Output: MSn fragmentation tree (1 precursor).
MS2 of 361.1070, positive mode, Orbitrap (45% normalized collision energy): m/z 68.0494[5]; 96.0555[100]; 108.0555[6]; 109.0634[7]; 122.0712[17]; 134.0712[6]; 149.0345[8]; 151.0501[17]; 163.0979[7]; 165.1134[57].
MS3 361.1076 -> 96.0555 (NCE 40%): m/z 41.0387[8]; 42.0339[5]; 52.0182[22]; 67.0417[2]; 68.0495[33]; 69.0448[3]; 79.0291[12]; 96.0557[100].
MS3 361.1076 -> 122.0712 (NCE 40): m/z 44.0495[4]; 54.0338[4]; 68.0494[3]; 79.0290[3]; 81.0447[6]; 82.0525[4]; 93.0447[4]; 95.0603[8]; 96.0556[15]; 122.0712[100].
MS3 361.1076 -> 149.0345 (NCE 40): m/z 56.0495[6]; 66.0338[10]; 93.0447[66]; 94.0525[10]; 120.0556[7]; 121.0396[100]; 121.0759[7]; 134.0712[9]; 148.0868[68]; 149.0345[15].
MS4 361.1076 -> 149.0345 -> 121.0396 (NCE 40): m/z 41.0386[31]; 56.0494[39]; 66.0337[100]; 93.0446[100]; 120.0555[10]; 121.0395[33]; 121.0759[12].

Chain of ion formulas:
C15H17N6O3S+ -(C11H11N3O3S)-> C4H6N3+
C15H17N6O3S+ -(C9H9N3O3S)-> C6H8N3+
What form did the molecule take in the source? [M+H]+. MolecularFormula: C15H16N6O3S. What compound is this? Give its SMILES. O=c1[nH]c2ccc(S(=O)(=O)N3CCN(c4cccnn4)CC3)cc2[nH]1.
